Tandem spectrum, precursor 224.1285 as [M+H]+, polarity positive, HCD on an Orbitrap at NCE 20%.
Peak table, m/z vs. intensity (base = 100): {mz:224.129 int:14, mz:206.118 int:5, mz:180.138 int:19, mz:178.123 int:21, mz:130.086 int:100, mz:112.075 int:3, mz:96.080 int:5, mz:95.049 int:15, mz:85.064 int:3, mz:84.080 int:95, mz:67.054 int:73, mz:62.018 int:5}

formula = C12H17NO3
groups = carboxylic acid; amide
smiles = C1C=CCC1C(=O)NC1(C(=O)O)CCCC1
name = 1-(Cyclopent-3-ene-1-carboxamido)cyclopentane-1-carboxylic acid
